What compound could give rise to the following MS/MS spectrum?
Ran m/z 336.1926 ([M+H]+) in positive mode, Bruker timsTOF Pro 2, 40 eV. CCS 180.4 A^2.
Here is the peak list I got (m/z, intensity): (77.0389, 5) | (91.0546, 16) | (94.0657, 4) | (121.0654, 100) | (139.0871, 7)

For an [M+H]+ ion, the uncharged species has mass 336.1926 - 1.0073 = 335.1853 Da.
Accurate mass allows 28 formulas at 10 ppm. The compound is C17H25N3O4 (+2.4 ppm, 7 rings plus double bonds).
Going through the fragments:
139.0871 C7H11N2O+, loss of C10H15NO3
121.0654 C8H9O+, loss of C9H17N3O3
94.0657 C6H8N+, loss of C11H18N2O4
91.0546 C7H7+, loss of C10H19N3O4; benzyl/tropylium
77.0389 C6H5+, loss of C11H21N3O4; phenyl
Interpreted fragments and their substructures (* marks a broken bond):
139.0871 *C1CCN(CC(N)=O)CC1
121.0654 *Cc1cccc(OC)c1
94.0657 *CN1CCC(*)CC1
91.0546 *Cc1cccc(*)c1
With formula C17H25N3O4, the structure that explains the spectrum is COc1cccc(COCC(=O)NC2CCN(CC(N)=O)CC2)c1.
